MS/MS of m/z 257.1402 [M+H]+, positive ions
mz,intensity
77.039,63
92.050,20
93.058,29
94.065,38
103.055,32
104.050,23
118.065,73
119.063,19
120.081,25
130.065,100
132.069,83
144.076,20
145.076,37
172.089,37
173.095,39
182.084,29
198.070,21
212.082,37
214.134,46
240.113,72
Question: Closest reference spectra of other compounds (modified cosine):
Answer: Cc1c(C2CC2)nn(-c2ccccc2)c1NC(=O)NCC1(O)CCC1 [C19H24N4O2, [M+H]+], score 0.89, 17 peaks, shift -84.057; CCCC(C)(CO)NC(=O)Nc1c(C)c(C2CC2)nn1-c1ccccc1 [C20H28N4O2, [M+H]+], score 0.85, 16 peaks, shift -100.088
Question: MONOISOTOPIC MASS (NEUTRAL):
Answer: 256.1324
Question: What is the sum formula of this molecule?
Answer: C14H16N4O
Question: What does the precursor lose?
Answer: H3N (ammonia) to 240.113; CHNO (isocyanic acid) to 214.134
Question: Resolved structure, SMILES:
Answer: c1(-n2nc(C3CC3)c(C)c2NC(N)=O)ccccc1
Question: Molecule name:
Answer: (3-cyclopropyl-4-methyl-1-phenyl-1H-pyrazol-5-yl)urea
Question: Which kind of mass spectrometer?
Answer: Bruker timsTOF Pro 2
Question: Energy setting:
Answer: 40 eV
Question: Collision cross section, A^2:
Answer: 160.6
